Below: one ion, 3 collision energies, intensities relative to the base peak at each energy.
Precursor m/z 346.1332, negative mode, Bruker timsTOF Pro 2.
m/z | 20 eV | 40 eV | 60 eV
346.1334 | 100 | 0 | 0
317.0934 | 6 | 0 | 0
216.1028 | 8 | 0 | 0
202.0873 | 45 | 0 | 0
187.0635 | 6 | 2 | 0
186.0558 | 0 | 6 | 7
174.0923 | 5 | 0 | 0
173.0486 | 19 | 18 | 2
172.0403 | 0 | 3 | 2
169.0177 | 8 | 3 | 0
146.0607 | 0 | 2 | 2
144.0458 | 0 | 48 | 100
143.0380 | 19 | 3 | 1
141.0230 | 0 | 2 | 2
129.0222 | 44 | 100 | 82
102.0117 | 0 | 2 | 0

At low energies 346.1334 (C18H21ClN3O2-) dominates the spectrum; 144.0458 (C9H6NO-) does so at high energies.
adduct: [M-H]-
fragments: 202.0873 C12H12NO2-; 173.0486 C7H10ClN2O-; 144.0458 C9H6NO-; 143.0380 C6H8ClN2-; 129.0222 C5H6ClN2-
formula: C18H22ClN3O2
smiles: O(CC)c1ccc(C2CC2NC(=O)Cn2nc(C)c(Cl)c2C)cc1
